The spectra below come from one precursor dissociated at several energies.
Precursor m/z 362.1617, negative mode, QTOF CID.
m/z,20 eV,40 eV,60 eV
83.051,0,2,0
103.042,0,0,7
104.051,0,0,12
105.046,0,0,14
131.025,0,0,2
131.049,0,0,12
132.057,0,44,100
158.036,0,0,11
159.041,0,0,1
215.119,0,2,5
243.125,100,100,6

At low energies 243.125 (C13H15N4O-) dominates the spectrum; 132.057 (C7H6N3-) does so at high energies.
ADDUCT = [M-H]-
FORMULA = C20H21N5O2
SMILES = O=C(Nc1ccc2[nH]ncc2c1)C1CCCN(C(=O)Nc2ccccc2)C1
